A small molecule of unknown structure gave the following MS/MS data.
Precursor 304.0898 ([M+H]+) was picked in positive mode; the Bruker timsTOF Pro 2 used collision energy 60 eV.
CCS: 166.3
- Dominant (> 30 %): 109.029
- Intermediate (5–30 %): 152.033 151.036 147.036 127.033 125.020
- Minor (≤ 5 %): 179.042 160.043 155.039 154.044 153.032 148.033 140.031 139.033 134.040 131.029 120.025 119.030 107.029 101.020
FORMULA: C15H11F2N3O2
SMILES: c1(F)cccc(F)c1-c1cc(NC(=O)c2ccoc2C)n[nH]1
